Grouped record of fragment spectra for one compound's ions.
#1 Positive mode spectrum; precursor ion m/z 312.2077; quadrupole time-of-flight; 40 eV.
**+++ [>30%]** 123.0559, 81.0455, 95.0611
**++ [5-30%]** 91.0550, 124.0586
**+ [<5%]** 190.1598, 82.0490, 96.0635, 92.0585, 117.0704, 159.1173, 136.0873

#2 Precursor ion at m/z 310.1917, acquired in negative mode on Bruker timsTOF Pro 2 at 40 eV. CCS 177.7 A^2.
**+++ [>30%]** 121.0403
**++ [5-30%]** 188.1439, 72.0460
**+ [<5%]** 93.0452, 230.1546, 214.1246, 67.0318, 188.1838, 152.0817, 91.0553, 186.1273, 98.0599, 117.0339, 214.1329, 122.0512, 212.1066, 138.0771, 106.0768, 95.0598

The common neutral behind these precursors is 311.2004 from 312.2077 as [M+H]+; 311.1990 from 310.1917 as [M-H]-.
formula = C19H25N3O
fragments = from the [M-H]- precursor, 230.1546 C15H20NO-, 188.1439 C13H18N-, 121.0403 C6H5N2O-, 93.0452 C5H5N2-, 72.0460 C3H6NO-
smiles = CN(C(=O)CCc1c[nH]cn1)C1CCCC1Cc1ccccc1
